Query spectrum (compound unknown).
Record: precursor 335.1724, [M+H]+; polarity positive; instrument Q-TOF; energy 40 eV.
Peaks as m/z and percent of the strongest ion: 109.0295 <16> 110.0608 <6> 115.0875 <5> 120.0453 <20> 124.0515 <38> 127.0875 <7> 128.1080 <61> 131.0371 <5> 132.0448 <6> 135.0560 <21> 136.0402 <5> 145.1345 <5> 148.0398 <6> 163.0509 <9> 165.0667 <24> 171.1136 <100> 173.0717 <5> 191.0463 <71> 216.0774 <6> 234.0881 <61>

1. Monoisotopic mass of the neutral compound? 334.1641
2. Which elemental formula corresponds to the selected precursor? C16H23N4O4+
3. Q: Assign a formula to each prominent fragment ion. 191.0463 C9H7N2O3+, 171.1136 C8H15N2O2+, 128.1080 C7H14NO+
4. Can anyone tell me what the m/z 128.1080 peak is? C7H14NO+
5. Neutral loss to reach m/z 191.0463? C7H16N2O
6. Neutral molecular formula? C16H22N4O4
7. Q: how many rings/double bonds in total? 8
8. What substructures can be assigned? tertiary amine; urea; morpholine; furan
9. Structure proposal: Cc1occc1-c1cc(NC(=O)NCCN2CCOC(C)C2)no1
